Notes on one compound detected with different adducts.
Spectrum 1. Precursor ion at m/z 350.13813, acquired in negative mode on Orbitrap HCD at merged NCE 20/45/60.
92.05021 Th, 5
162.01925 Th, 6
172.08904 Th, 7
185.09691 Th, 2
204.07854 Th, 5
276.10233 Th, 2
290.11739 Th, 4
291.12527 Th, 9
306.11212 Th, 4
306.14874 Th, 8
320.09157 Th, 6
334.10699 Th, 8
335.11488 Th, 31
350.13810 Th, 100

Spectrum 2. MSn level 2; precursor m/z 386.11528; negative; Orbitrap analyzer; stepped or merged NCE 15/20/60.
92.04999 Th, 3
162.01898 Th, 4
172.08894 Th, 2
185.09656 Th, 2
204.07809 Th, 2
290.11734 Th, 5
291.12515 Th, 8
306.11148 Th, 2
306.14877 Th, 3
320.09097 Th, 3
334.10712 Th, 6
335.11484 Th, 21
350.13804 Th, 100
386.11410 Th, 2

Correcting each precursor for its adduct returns 351.1454 from 350.13813 as [M-H]-, 351.1459 from 386.11528 as [M+Cl]-.
Question: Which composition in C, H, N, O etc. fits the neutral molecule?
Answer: C21H21NO4
Question: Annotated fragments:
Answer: from the [M+Cl]- precursor, 350.13804 C21H20NO4-; 335.11484 C20H17NO4-; 334.10712 C20H16NO4-; 291.12515 C19H17NO2-; 162.01898 C8H4NO3-
Question: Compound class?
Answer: Benzene and substituted derivatives / Anilides
Question: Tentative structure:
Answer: CC1(C)C(=O)C(C)(C)c2cc(C(=O)Nc3ccc(C(=O)O)cc3)ccc21
